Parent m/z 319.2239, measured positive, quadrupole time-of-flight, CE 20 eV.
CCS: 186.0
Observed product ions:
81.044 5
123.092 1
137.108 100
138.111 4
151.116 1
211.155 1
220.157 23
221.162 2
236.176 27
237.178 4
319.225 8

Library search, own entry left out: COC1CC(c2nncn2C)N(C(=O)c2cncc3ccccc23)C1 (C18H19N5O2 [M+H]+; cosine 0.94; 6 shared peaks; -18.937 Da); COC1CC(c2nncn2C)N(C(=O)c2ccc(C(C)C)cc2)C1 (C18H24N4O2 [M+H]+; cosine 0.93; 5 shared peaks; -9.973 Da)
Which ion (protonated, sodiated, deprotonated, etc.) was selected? [M+H]+
exact_mass_neutral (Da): 318.2168
Molecular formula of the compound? C16H26N6O
Rings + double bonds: 7
What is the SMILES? COC1CC(c2nncn2C)N(Cc2cnn(CC(C)C)c2)C1
